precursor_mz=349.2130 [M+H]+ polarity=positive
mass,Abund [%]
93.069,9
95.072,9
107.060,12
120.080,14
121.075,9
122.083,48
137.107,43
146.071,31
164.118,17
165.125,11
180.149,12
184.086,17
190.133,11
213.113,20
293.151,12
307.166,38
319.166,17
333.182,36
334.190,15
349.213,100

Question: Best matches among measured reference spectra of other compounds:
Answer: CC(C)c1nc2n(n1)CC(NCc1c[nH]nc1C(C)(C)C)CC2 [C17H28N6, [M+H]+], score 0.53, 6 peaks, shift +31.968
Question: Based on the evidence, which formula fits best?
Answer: C20H24N6
Question: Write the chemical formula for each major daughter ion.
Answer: 307.166 C17H19N6+; 137.107 C8H13N2+; 122.083 C7H10N2+
Question: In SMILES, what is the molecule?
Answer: CC(C)(C)c1ccc(N2CC3CN(c4ccc(C#N)nc4)CC3C2)nn1
Question: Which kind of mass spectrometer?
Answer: Orbitrap ID-X
Question: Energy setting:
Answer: NCE 60%
